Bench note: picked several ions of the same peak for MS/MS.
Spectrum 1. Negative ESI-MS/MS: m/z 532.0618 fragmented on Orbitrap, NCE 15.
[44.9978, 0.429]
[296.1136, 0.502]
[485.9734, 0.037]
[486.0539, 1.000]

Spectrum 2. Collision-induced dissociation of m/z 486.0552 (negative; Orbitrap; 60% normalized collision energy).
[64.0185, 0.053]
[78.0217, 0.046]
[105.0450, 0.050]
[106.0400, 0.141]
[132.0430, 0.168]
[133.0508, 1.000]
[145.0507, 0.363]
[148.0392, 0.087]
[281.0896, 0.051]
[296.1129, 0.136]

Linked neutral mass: 487.0636 from 532.0618 as [M+HCOO]-, 487.0625 from 486.0552 as [M-H]-
MolecularFormula:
C22H19Cl2N5O2S
Can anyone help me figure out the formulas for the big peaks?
from the [M-H]- precursor, 145.0507 C7H5N4-, 133.0508 C6H5N4-, 132.0430 C6H4N4-
What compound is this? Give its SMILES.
c1(CSc2ccc3nnc(CCNC(=O)c4ccc(OC)cc4)n3n2)ccc(Cl)cc1Cl
